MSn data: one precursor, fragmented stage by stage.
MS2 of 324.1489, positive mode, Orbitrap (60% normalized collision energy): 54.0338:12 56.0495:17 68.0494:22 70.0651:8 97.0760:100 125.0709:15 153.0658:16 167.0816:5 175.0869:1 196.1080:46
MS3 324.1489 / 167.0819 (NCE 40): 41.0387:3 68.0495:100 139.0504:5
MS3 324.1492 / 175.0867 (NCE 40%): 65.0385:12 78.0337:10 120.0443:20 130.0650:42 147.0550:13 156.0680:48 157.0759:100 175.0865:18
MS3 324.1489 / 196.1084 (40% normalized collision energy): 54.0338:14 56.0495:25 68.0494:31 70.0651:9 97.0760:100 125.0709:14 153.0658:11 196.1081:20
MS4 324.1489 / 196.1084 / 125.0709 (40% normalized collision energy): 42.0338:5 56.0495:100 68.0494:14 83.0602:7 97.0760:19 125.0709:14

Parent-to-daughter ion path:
C14H22N5O2S+, minus C6H11N3S gives C8H11N2O2+
C14H22N5O2S+, minus C5H8N2S gives C9H14N3O2+, minus C3H5NO gives C6H9N2O+
adduct: [M+H]+
formula: C14H21N5O2S
smiles: s1nc(C(C)C)nc1CN1CCN2C(=O)N(CC)C(=O)C2C1
